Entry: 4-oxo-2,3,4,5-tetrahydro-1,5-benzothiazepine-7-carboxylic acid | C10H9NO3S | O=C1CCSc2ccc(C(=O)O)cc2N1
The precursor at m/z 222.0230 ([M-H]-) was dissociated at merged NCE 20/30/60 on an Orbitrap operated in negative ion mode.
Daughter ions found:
s >30%: 178.0327 | m 5-30%: 94.9955 106.9955 120.9986 140.0171 150.0014 222.0223 | w <5%: 41.9981 56.9799 109.0112 163.0092
